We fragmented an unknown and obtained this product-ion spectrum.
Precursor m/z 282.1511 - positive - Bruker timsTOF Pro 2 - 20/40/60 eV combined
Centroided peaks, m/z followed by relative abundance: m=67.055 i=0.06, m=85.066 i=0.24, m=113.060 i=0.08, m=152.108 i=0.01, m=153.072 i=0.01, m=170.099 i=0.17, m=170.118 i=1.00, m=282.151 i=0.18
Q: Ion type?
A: [M+H]+
Q: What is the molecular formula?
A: C15H20FNO3
Q: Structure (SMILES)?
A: CC(CNC(=O)C1CCOCC1)Oc1ccc(F)cc1
